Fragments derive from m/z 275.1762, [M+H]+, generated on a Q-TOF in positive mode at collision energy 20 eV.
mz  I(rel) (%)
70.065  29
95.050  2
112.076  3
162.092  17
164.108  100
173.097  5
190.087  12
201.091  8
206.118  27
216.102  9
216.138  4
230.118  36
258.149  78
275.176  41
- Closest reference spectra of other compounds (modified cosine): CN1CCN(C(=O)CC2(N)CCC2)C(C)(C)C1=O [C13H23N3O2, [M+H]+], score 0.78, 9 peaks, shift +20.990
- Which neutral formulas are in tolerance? C9H22N8S (+0.4 ppm), C13H23FN2O3 (-1.3 ppm), C16H22N2O2 (+2.9 ppm), C9H19FN8O (+8.5 ppm); 9 CHNOPSFCl formulas within 10 ppm
- Determine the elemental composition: C16H22N2O2
- Determine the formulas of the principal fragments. 258.149 C16H20NO2+; 230.118 C14H16NO2+; 206.118 C12H16NO2+; 164.108 C10H14NO+; 70.065 C4H8N+
- Which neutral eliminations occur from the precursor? H3N (ammonia) to 258.149
- Which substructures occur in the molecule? amide, primary amine, benzene ring
- Proposed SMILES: Cc1ccc2c(c1)OC(C)CN2C(=O)CC1(N)CCC1
- Proposed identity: 2-(1-aminocyclobutyl)-1-(2,7-dimethyl-3,4-dihydro-2H-1,4-benzoxazin-4-yl)ethan-1-one
